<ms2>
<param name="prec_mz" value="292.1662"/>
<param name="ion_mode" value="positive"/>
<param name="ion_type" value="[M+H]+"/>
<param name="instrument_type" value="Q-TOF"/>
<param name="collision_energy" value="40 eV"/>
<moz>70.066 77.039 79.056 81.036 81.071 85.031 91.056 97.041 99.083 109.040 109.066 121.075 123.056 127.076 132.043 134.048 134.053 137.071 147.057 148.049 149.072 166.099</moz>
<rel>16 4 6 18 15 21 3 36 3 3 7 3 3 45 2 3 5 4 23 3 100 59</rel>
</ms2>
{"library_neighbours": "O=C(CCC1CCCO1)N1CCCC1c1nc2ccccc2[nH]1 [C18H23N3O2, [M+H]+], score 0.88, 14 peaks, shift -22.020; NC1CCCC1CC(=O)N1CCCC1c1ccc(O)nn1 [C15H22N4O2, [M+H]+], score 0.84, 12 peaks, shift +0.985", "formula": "C15H21N3O3", "precursor_ion": "C15H22N3O3+", "diagnostic_ions": "70.066 = pyrrolinium (proline/pyrrolidine immonium)", "rdbe": "7", "smiles": "C(CC1CCCO1)C(=O)N1CCCC1c1ccc(O)nn1", "name": "1-[2-(6-hydroxypyridazin-3-yl)pyrrolidin-1-yl]-3-(oxolan-2-yl)propan-1-one"}
